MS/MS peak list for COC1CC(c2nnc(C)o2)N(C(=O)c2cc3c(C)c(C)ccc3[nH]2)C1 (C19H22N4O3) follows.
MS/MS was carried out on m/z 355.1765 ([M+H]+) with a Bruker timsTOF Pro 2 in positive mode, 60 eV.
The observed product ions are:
117.0708   1.00
172.0763   0.47 [C11H10NO+]
144.0815   0.43 [C10H10N+]
115.0549   0.07 [C9H7+]
83.0247   0.02 [C3H3N2O+]
91.0548   0.02
